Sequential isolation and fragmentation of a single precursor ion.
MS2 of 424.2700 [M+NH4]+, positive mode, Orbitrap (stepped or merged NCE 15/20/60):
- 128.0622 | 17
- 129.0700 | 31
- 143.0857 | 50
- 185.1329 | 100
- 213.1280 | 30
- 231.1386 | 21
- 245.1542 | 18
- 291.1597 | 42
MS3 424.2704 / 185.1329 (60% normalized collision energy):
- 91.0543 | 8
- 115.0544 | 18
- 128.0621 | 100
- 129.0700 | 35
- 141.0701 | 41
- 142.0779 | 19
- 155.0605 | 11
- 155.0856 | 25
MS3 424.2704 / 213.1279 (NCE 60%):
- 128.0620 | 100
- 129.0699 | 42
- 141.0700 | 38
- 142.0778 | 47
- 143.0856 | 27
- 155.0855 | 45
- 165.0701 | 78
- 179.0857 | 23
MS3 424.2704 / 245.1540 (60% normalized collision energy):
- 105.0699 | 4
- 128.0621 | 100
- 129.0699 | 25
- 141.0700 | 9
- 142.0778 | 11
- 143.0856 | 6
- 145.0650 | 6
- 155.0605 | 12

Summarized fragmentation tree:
C23H38NO6+, minus C9H21NO6 gives C14H17+
C23H38NO6+, minus C8H21NO5 gives C15H17O+
C23H38NO6+, minus C7H17NO4 gives C16H21O2+
{"formula": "C23H34O6", "class": "Lipids and lipid-like molecules > Prenol lipids > Terpene lactones", "smiles": "C1(C(C)CCCOC(C)=O)=C(C)CC2OC(=O)C(=C)C2C1OC(=O)CC(C)CC"}
